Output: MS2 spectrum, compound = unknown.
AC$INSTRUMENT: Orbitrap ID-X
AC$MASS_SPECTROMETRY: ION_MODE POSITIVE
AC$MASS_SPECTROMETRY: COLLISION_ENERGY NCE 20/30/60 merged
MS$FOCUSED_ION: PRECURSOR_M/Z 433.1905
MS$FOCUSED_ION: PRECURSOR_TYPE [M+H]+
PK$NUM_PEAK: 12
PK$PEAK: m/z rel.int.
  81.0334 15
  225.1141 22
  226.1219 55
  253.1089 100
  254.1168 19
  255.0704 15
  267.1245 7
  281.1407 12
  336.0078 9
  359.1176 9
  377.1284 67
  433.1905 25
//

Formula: C21H28N4O4S
Smiles: COCCOc1cc2nccc(Nc3n[nH]c(C)c3C)c2cc1S(=O)(=O)C(C)(C)C
Name: RIP2 kinase inhibitor 2
